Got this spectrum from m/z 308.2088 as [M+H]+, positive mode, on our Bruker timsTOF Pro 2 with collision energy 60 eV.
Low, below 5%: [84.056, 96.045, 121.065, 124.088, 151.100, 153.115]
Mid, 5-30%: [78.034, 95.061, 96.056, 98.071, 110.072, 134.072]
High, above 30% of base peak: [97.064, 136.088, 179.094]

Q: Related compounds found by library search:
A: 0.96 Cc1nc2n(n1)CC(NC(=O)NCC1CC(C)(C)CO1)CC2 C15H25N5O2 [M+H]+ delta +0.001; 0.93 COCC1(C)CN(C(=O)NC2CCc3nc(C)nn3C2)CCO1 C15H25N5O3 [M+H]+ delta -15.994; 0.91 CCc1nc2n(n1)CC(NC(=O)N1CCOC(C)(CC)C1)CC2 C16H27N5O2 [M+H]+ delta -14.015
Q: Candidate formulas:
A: C15H25N5O2 (+2.3 ppm), C13H30N3O3P (-3.1 ppm), C14H30ClN3O2 (-3.7 ppm), C15H33NOS2 (+3.8 ppm); 9 CHNOPSFCl formulas within 10 ppm
Q: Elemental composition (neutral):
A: C15H25N5O2
Q: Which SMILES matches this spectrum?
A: n12nc(C)nc1CCC(NC(=O)NC1(CCC)CCOC1)C2
